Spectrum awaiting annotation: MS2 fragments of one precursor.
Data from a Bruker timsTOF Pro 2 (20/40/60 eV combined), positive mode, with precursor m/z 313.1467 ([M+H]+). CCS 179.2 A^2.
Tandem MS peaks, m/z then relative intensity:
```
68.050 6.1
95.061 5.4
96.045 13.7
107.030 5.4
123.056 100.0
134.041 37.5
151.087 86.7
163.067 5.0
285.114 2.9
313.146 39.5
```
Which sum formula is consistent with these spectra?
C17H17FN4O
Molecular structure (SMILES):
CCOc1ncnc2c1CN(Cc1ccc(C#N)cc1F)CC2
Chemical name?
4-({4-ethoxy-5H,6H,7H,8H-pyrido[4,3-d]pyrimidin-6-yl}methyl)-3-fluorobenzonitrile
